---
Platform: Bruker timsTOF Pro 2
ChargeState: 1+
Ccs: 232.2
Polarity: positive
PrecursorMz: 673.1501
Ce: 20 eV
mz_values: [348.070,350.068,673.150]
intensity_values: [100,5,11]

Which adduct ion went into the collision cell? [2M+Na]+
Q: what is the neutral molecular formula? C12H15ClF3N3O2
